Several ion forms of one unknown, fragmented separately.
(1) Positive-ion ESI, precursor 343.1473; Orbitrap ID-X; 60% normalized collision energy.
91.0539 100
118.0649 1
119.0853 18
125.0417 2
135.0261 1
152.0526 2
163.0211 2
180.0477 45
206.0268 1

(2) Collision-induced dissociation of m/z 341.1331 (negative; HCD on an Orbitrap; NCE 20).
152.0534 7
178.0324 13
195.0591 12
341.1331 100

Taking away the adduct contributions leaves 342.1400 from 343.1473 as [M+H]+, 342.1404 from 341.1331 as [M-H]-.
Question: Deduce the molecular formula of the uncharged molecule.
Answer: C19H22N2O2S
Question: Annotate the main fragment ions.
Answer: from the [M+H]+ precursor, 180.0477 C9H10NOS+, 119.0853 C9H11+, 91.0539 C7H7+
Question: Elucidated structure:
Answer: CCC(C(=O)Nc1sc2c(c1C(N)=O)CCCC2)c1ccccc1
Question: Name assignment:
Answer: 2-[(2-phenylbutanoyl)amino]-4,5,6,7-tetrahydro-1-benzothiophene-3-carboxamide
